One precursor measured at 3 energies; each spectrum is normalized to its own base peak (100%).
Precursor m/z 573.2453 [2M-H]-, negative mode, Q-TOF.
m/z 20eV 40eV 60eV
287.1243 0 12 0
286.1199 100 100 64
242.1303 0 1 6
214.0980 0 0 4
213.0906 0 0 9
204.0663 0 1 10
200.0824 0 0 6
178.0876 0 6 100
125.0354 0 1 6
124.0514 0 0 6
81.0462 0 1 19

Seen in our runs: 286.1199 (C15H16N3O3-) tops the low-energy scan, 178.0876 (C10H12NO2-) tops the high-energy scan.
Which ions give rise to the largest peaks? 286.1199 C15H16N3O3-, 204.0663 C11H10NO3-, 178.0876 C10H12NO2-, 81.0462 C4H5N2-
What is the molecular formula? C15H17N3O3
Deduced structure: Cc1nc(C(=O)Nc2ccc(CC(C)C(=O)O)cc2)c[nH]1
Name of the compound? 2-methyl-3-[4-(2-methyl-1H-imidazole-4-amido)phenyl]propanoic acid
